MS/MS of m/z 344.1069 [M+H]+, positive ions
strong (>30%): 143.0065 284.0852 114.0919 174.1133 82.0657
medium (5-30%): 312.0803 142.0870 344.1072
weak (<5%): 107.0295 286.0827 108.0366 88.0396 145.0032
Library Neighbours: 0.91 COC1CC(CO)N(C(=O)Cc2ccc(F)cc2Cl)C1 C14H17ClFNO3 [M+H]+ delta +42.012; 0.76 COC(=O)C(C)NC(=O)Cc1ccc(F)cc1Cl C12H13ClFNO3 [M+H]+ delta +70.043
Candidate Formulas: C9H19ClFN7O2S (+0.8 ppm), C16H19ClFNO4 (+2.8 ppm), C18H10FN7 (+4.2 ppm), C12H23FNO5PS (-6.5 ppm), C9H16ClF2N7O3 (+7.3 ppm); 77 CHNOPSFCl formulas within 10 ppm
Formula: C16H19ClFNO4
Neutral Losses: CH4O (methanol) to 312.0803
Rdbe: 7
Smiles: COC(=O)C1CC(OC)CCN1C(=O)Cc1c(F)cccc1Cl
Instrument: Bruker timsTOF Pro 2
Collision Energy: 20/40/60 eV combined
Ccs: 170.7
